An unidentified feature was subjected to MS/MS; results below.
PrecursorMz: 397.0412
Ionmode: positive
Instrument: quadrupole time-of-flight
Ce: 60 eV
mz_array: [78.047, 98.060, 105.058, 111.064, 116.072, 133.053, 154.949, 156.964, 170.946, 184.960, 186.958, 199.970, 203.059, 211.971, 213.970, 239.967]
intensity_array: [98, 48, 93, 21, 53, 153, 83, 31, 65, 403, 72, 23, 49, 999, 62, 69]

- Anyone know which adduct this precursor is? [M+H]+
- Any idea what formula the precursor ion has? C16H18BrN2O5+
- Peak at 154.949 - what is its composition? C6H4Br+
- m/z 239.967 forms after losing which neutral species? C7H11NO3
- From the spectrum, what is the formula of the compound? C16H17BrN2O5
- Elucidated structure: O=C(O)C1CCN(C(=O)CCN2C(=O)COc3cc(Br)ccc32)C1
